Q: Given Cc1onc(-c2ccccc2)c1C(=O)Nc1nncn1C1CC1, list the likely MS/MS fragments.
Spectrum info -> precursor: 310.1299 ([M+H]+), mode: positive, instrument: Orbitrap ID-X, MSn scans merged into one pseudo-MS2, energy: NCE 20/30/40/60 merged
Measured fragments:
above 30% of base peak:
144.044	95.049	310.131
5-30%:
51.023	77.039	125.082	116.049	186.055	105.045	136.087	53.039	43.018	89.039
below 5%:
292.120	160.076
